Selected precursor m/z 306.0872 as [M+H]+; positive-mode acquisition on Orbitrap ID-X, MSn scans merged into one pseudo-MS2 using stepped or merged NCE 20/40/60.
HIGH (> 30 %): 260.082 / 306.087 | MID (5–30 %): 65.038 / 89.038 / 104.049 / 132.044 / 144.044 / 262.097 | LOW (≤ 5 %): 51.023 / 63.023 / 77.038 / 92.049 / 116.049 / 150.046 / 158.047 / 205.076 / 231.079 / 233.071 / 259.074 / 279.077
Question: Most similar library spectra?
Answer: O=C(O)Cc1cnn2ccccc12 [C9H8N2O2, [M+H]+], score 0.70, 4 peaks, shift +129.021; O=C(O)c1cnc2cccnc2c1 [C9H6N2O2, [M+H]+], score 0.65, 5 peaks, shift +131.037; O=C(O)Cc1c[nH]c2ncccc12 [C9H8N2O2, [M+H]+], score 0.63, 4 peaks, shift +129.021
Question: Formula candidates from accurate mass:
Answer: C17H11N3O3 (-0.4 ppm), C10H16F4NO3P (-1.5 ppm), C11H16ClF4NO2 (-2.1 ppm), C11H12N7O2P (+3.0 ppm), C12H14F3N3OS (-3.4 ppm); 27 CHNOPSFCl formulas within 5 ppm
Question: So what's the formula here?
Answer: C17H11N3O3
Question: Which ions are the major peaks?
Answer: 262.097 C16H12N3O+, 260.082 C16H10N3O+, 104.049 C7H6N+, 92.049 C6H6N+, 89.038 C7H5+
Question: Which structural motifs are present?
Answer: carboxylic acid, aniline nitrogen, benzene ring, furan, pyrimidine
Question: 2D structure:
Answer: O=C(O)c1cccc(Nc2ncnc3c2oc2ccccc23)c1
Question: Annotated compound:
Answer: 3-([1]benzofuro[3,2-d]pyrimidin-4-ylamino)benzoic acid
